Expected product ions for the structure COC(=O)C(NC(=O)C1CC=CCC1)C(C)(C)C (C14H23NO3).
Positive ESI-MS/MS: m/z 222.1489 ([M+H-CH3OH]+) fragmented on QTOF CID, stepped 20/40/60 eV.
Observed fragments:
msms = [(77.0382, 33, "C6H5+"), (79.0547, 83, "C6H7+"), (81.0700, 358, "C6H9+"), (86.0967, 999, "C5H12N+"), (105.0363, 26), (194.1552, 55, "C12H20NO+")]
